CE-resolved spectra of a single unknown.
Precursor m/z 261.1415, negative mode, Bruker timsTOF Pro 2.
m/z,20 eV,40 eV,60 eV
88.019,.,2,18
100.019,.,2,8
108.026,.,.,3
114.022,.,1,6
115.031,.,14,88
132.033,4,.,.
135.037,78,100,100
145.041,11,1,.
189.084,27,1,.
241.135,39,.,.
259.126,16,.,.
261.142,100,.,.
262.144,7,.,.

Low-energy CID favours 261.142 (C15H18FN2O-), whereas high-energy CID favours 135.037 (C7H4FN2-).
Precursor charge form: [M-H]-. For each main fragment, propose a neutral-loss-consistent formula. 241.135 C15H17N2O-; 189.084 C11H10FN2-; 135.037 C7H4FN2-; 115.031 C7H3N2-; 88.019 C6H2N-. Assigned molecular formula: C15H19FN2O. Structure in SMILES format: C(Nc1ccc(C#N)cc1F)C1(C(O)C(C)C)CC1.
